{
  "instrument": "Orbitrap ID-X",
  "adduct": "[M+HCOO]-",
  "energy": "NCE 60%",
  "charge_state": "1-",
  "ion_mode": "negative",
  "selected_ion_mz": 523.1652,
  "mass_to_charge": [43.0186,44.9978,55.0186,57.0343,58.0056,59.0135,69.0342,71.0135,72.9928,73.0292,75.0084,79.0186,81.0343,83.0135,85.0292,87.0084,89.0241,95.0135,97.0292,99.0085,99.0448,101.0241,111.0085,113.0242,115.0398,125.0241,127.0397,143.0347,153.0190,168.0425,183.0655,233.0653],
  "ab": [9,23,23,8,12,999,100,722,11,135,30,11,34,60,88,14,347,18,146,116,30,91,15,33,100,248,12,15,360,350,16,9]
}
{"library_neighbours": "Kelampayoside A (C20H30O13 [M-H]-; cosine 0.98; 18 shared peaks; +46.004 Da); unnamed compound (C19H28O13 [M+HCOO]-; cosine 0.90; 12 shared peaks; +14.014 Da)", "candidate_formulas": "C17H28ClFN8O3S (-1.6 ppm), C25H29ClF2N2OS (+2.7 ppm), C20H30O13 (-3.4 ppm), C21H28ClN6O3P (+4.4 ppm); 163 CHNOPSFCl formulas within 5 ppm", "formula": "C20H30O13", "rdbe": "6", "class": "Organooxygen compounds / Carbohydrates and carbohydrate conjugates", "smiles": "COc1cc(OC2OC(COC3OCC(O)C(O)C3O)C(O)C(O)C2O)cc(OC)c1OC", "name": "(2R,3S,4S,5R,6S)-2-[(3,4,5-trihydroxyoxan-2-yl)oxymethyl]-6-(3,4,5-trimethoxyphenoxy)oxane-3,4,5-triol"}
